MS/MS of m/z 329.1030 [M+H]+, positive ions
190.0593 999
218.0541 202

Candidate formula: C14H12F4N4O
What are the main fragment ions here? 218.0541 C8H7F3N3O+
Which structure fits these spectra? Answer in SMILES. CN(CC(=O)Nc1cccc(F)c1)c1nccc(C(F)(F)F)n1
MS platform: Bruker timsTOF Pro 2
Energy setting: 20 eV
Collision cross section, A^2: 171.7
